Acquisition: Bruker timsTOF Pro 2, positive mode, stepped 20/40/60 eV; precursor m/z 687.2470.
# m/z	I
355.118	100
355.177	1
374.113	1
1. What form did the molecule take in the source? [2M+Na]+
2. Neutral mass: 332.1285
3. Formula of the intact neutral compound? C16H17FN4O3
